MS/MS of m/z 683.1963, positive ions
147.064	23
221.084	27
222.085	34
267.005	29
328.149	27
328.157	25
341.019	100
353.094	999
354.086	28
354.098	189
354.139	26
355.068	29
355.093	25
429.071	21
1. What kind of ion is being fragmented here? [2M+Na]+
2. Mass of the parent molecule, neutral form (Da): 330.1038
3. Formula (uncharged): C17H18N2O3S
4. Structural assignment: N#Cc1cccc(CS(=O)(=O)NCC(O)Cc2ccccc2)c1
5. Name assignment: 1-(3-cyanophenyl)-N-(2-hydroxy-3-phenylpropyl)methanesulfonamide
6. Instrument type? Bruker timsTOF Pro 2
7. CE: 40 eV
8. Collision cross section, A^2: 292.2
